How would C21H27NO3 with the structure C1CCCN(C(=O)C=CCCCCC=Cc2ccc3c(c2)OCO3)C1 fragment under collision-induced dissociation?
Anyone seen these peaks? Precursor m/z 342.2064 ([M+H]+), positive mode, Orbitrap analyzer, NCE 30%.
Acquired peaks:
69.070   11 = C5H9+, 84.081   12 = C5H10N+, 86.096   92 = C5H12N+, 98.096   16 = C6H12N+, 112.076   39 = C6H10NO+,
131.049   8 = C9H7O+, 135.044   100 = C8H7O2+, 161.060   17 = C10H9O2+, 199.112   15 = C14H15O+, 220.170   9 = C14H22NO+,
229.123   53 = C15H17O2+, 342.207   54 = C21H28NO3+
